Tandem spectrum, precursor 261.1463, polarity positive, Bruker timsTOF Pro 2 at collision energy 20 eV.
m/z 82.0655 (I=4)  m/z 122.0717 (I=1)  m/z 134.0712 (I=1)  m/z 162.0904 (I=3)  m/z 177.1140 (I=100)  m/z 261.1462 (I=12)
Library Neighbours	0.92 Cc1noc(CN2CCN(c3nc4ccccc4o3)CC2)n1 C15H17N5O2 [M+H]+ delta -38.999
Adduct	[M+H]+
Neutral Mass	260.1386
Candidate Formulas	C12H16N6O (+1.8 ppm), C7H16F4N6 (+6.8 ppm), C16H20O3 (-8.5 ppm); 14 CHNOPSFCl formulas within 10 ppm
Formula	C12H16N6O
Smiles	Cc1noc(C2CN(c3cnccn3)CCN2C)n1
